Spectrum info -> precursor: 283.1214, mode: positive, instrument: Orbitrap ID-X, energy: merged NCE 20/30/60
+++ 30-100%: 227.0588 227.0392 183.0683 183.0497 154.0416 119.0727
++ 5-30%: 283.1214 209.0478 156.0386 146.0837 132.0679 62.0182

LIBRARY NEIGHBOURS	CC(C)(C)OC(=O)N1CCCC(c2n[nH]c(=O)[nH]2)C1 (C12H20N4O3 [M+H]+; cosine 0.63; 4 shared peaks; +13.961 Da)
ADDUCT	[M+H]+
FORMULA	C14H19ClN2O2
PRECURSOR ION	C14H20ClN2O2+
FRAGMENTS	227.0588 C10H12ClN2O2+; 183.0683 C9H12ClN2+; 119.0727 C8H9N+
GROUPS	aniline nitrogen, carbamate, benzene ring, aryl chloride
SMILES	CC(C)(C)OC(=O)N1CCc2cc(N)c(Cl)cc2C1
